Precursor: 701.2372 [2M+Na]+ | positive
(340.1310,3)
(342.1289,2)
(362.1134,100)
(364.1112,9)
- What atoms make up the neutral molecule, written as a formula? C17H22ClNO4
- Which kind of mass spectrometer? Bruker timsTOF Pro 2
- Which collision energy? 20 eV
- CCS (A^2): 253.1
